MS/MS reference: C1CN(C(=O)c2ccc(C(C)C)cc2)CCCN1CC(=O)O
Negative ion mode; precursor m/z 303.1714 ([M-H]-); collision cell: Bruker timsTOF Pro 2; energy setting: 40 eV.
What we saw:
intense:
119.086 [C9H11-],259.182 [C16H23N2O-]
moderate:
162.093 [C10H12NO-],202.124 [C13H16NO-]
faint:
188.107 [C12H14NO-],303.173 [C17H23N2O3-]
